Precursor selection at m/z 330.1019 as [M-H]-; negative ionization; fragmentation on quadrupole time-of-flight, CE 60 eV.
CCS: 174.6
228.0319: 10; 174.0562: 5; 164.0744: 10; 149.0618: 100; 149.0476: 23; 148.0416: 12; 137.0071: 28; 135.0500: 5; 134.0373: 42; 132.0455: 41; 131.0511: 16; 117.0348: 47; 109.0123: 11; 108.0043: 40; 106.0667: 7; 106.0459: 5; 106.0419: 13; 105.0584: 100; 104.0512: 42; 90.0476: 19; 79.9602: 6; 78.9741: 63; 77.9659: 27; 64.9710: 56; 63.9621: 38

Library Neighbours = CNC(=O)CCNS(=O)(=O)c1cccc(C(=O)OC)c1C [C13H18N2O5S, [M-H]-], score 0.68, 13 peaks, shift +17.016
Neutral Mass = 331.1090
Candidate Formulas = C14H21NO6S (+0.7 ppm), C14H19ClFN3O3 (-2.2 ppm), C10H20F3N5S2 (-6.2 ppm), C14H18FNO7 (+7.4 ppm), C10H23ClN3O5P (+8.4 ppm); 59 CHNOPSFCl formulas within 10 ppm
Formula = C14H21NO6S
Precursor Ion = C14H20NO6S-
Fragments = 149.0618 C9H9O2-; 137.0071 C7H5OS-; 134.0373 C8H6O2-; 117.0348 C8H5O-; 108.0043 C6H4S-; 78.9741 HNO2S-; 64.9710 HO2S-; 63.9621 O2S-
Smiles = COCC(CCO)NS(=O)(=O)c1cccc(C(=O)OC)c1C
